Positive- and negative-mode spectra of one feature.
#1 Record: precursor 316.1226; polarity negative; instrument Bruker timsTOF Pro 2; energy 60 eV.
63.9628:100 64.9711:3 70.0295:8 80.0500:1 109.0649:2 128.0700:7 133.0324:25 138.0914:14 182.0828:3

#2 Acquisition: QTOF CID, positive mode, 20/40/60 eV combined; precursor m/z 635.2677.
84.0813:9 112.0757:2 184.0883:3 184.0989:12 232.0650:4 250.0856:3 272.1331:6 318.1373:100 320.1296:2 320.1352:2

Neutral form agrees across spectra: 317.1299 from 316.1226 as [M-H]-, 317.1302 from 635.2677 as [2M+H]+.
Chemical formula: C14H23NO5S. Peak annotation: from the [2M+H]+ precursor, 318.1373 C14H24NO5S+; 232.0650 C9H14NO4S+; 84.0813 C5H10N+. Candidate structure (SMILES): CC1(C(=O)O)CCN(C(=O)CCS(=O)(=O)C2CCCC2)C1. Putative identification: 1-[3-(cyclopentanesulfonyl)propanoyl]-3-methylpyrrolidine-3-carboxylic acid.
